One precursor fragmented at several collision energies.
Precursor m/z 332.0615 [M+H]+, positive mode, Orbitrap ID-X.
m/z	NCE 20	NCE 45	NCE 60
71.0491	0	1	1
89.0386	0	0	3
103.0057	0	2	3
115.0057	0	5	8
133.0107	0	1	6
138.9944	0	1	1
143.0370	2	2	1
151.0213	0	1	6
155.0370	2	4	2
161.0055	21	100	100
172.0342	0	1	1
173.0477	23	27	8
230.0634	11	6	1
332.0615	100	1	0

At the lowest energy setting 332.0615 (C16H15ClN3OS+) is the base peak; at the highest, 161.0055 (C9H5OS+) is.
{"formula": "C16H14ClN3OS", "smiles": "O=C(c1cc2ccccc2s1)N1CC(Cn2cc(Cl)cn2)C1"}
